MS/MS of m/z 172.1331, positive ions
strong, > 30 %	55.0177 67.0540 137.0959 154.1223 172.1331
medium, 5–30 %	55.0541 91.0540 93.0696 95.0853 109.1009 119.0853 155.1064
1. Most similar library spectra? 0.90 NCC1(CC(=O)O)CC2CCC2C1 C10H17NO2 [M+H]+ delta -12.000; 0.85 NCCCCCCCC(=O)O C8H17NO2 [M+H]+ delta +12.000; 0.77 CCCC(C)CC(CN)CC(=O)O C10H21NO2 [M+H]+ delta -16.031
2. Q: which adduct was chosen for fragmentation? [M+H]+
3. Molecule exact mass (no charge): 171.1259
4. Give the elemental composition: C9H17NO2
5. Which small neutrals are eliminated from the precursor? H2O (water) to 154.1223
6. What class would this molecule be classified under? Organic acids and derivatives > Carboxylic acids and derivatives > Amino acids, peptides, and analogues
7. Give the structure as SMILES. NCC1(CC(=O)O)CCCCC1
8. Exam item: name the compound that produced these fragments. gabapentin
9. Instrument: Orbitrap ID-X, MSn scans merged into one pseudo-MS2
10. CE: NCE 20/30/40/60 merged
